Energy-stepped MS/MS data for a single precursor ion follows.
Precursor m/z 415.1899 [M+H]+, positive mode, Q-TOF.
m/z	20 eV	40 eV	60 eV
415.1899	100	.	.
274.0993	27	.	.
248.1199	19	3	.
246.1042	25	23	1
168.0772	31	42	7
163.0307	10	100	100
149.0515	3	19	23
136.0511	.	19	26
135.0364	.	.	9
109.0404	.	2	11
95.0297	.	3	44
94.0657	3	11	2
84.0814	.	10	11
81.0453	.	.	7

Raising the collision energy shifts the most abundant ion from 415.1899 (C20H24FN6O3+) to 163.0307 (C8H4FN2O+).
Annotate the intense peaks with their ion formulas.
274.0993 C14H13FN3O2+, 248.1199 C13H15FN3O+, 246.1042 C13H13FN3O+, 168.0772 C7H10N3O2+, 163.0307 C8H4FN2O+, 149.0515 C8H6FN2+, 136.0511 C6H6N3O+, 95.0297 C6H4F+
Give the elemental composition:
C20H23FN6O3
Which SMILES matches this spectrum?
COCCn1cc(NC(=O)N2CCCC(c3nc(-c4cccc(F)c4)no3)C2)cn1
Compound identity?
3-[3-(3-fluorophenyl)-1,2,4-oxadiazol-5-yl]-N-[1-(2-methoxyethyl)-1H-pyrazol-4-yl]piperidine-1-carboxamide
